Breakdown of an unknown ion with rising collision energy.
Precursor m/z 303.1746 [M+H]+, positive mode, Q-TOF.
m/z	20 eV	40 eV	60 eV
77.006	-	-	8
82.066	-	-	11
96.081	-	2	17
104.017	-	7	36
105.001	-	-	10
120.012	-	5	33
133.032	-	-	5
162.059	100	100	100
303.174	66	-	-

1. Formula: C14H26N2O3S
2. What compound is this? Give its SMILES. CC1CS(=O)(=O)CCN1CC(=O)N(C)C1CCCCC1
3. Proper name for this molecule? N-cyclohexyl-N-methyl-2-(3-methyl-1,1-dioxo-1lambda6-thiomorpholin-4-yl)acetamide
